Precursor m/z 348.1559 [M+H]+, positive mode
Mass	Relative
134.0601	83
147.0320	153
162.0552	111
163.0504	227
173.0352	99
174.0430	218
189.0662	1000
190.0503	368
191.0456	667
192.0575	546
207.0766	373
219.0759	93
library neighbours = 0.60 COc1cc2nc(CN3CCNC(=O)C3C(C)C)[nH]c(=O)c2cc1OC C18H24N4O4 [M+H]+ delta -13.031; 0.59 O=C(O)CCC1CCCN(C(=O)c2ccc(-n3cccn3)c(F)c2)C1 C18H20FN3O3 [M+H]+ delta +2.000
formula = C17H21N3O5
name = 2-(6,7-dimethoxy-4-oxo-3,4-dihydroquinazolin-3-yl)-N-[(oxolan-2-yl)methyl]acetamide
smiles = COc1cc2ncn(CC(=O)NCC3CCCO3)c(=O)c2cc1OC
instrument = Bruker timsTOF Pro 2
collision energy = 60 eV
ccs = 190.1
